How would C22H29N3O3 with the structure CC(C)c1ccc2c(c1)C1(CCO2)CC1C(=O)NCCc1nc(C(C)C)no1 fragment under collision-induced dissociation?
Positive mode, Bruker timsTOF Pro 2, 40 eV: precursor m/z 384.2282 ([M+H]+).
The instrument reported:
(131.0868 3)|(139.0875 2)|(141.0710 4)|(144.0577 2)|(159.0815 14)|(169.0663 7)|(187.0766 100)|(229.1235 4)
CCS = 186.5
